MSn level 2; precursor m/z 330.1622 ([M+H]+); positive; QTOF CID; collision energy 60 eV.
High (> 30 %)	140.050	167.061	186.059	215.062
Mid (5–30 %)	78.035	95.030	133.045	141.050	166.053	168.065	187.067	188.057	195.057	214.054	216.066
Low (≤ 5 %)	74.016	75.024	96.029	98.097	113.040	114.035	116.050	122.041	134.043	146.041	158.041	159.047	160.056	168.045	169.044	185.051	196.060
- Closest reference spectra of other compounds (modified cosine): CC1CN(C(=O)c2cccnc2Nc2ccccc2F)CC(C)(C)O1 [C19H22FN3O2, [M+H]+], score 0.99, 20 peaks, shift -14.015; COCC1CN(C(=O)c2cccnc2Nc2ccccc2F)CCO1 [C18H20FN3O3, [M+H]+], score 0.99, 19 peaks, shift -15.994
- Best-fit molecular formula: C18H20FN3O2
- Predicted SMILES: CC1CN(C(=O)c2cccnc2Nc2ccccc2F)CC(C)O1
